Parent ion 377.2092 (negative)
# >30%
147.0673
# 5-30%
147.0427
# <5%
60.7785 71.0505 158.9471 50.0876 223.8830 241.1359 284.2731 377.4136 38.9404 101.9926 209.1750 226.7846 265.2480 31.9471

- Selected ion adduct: [M-H]-
- exact_mass_neutral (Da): 378.2168
- Neutral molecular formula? C21H26N6O
- What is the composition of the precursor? C21H25N6O-
- What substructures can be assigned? amide, pyridine, imidazole, pyrazole
- What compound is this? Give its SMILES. Cc1n[nH]c2ncc(NC(=O)C3CCn4c(cnc4C4CCCCC4)C3)cc12
- Instrument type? Bruker timsTOF Pro 2
- CE: 40 eV
- CCS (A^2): 216.2
